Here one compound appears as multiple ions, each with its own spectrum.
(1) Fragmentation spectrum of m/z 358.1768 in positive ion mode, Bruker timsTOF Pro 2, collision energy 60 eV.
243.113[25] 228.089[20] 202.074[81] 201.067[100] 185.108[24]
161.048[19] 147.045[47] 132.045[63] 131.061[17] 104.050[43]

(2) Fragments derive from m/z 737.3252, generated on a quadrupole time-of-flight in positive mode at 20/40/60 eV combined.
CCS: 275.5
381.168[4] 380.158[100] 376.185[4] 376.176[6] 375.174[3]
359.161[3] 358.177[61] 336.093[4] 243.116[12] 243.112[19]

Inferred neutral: 357.1695 from 358.1768 as [M+H]+, 357.1680 from 737.3252 as [2M+Na]+
Question: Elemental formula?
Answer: C19H23N3O4
Question: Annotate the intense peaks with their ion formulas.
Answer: from the [2M+Na]+ precursor, 380.158 C19H23N3NaO4+, 243.112 C14H15N2O2+
Question: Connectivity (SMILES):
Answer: C(CCC)(NC(=O)C1CCOC1)c1nc(-c2ccc3c(c2)OCO3)c[nH]1
